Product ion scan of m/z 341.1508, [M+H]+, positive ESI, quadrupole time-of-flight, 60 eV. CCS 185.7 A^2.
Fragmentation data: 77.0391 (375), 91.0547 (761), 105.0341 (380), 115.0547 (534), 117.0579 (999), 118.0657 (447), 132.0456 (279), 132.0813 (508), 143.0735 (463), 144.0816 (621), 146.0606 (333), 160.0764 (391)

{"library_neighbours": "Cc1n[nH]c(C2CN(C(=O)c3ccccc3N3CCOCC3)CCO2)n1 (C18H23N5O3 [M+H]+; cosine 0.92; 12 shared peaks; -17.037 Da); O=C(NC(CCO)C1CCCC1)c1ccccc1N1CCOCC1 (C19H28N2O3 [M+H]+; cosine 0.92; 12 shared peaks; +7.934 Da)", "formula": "C19H20N2O4", "smiles": "O=C(O)c1ccc(CNC(=O)c2ccccc2N2CCOCC2)cc1"}
